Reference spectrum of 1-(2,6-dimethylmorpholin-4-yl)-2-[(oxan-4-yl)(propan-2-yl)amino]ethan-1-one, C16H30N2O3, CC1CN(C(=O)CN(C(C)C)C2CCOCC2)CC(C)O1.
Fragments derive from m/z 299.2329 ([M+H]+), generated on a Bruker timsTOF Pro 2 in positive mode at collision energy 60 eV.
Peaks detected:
Ion m/z   int       annotation
67.056    0.05      C5H7+
70.066    0.30      C4H8N+
72.082    0.04      C4H10N+
81.071    0.04      C6H9+
84.082    0.11      C5H10N+
86.061    0.05      C4H8NO+
86.098    0.07      C5H12N+
96.082    0.08      C6H10N+
98.097    0.82      C6H12N+
110.097   0.17      C7H12N+
112.113   0.86      C7H14N+
114.092   0.32      C6H12NO+
116.108   0.42      C6H14NO+
128.108   1.00      C7H14NO+
156.139   0.08      C9H18NO+
Ion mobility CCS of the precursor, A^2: 177.4
